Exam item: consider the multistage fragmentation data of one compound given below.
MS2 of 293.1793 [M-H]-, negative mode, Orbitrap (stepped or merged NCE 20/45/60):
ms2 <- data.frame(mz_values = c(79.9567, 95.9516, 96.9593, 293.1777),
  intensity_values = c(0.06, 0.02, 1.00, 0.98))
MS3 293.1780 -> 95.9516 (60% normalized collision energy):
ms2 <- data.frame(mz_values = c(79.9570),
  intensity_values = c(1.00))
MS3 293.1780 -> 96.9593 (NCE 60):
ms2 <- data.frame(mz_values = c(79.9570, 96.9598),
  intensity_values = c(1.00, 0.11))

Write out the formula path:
C14H29O4S- -(C14H29)-> O4S-
C14H29O4S- -(C14H28)-> HO4S-
Q: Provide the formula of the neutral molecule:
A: C14H30O4S
Q: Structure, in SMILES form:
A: CCCCCCCCCCCCCCOS(=O)(=O)O
Q: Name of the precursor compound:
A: myristyl sulfate
